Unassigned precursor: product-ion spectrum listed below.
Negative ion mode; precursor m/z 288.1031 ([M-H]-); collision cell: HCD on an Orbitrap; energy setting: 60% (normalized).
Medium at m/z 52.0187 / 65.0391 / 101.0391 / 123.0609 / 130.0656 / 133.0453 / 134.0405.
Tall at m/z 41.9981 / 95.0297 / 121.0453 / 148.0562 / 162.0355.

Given [M-H]-, one obtains M = 288.1031 + 1.0073 = 289.1104 Da.
Mass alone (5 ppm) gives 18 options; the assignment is C16H16FNO3, error -3.6 ppm, RDBE 9.
Fragments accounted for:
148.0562 C9H7FN-, loss of C7H8O3
133.0453 C9H6F-, loss of C7H9NO3
130.0656 C9H8N-, loss of C7H7FO3
121.0453 C8H6F-, loss of C8H9NO3
95.0297 C6H4F-, loss of C10H11NO3
65.0391 C5H5-, loss of C11H10FNO3
41.9981 CNO-, loss of C15H15FO2; cyanate
Structure: O=C(O)c1ccc(F)c2c1CN(C(=O)C1CC=CC1)CC2 (C16H16FNO3).
